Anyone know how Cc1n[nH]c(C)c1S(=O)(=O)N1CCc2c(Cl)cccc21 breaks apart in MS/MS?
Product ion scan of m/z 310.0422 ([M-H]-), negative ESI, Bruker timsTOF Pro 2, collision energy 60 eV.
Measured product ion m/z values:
msms = {94.0528: (100, "C5H6N2-"), 110.0472: 10, 158.0173: 6}
